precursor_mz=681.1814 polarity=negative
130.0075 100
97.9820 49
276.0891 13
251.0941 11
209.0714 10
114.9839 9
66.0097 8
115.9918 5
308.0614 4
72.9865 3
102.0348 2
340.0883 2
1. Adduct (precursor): [2M-H]-
2. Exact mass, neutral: 341.0946
3. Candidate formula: C16H15N5O2S
4. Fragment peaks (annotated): 308.0614 C15H10N5OS-; 130.0075 C3H4N3OS-; 115.9918 C2H2N3OS-; 97.9820 C2N3S-
5. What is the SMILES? COc1nnc(NC(=O)NC(c2ccccc2)c2ccncc2)s1
6. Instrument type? Bruker timsTOF Pro 2
7. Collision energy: 60 eV
8. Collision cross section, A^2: 260.2
